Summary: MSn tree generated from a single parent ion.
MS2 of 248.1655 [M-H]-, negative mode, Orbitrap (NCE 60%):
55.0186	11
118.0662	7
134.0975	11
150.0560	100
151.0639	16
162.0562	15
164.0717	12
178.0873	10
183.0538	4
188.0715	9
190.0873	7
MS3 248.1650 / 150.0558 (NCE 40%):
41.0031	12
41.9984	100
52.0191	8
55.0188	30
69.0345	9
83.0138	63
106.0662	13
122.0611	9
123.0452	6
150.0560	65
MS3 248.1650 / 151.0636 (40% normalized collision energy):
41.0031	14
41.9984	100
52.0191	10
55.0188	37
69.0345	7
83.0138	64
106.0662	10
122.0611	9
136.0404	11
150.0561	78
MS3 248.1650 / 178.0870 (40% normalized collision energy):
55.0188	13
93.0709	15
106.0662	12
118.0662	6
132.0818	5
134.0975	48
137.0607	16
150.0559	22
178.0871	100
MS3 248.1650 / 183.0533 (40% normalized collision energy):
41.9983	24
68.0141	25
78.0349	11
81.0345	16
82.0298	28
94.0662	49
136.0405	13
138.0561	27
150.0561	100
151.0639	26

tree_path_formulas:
C15H22NO2-, minus C7H14 gives C8H8NO2-
C15H22NO2-, minus C7H13 gives C8H9NO2-
C15H22NO2-, minus C5H10 gives C10H12NO2-
1. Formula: C15H23NO2
2. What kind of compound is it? Methylpyridines
3. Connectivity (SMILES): c1(=O)c(C)c(O)[nH]c(CC=C(C)C)c1CCCC
4. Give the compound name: 5-Butyl-4-hydroxy-3-methyl-6-(3-methylbut-2-enyl)-1H-pyridin-2-one
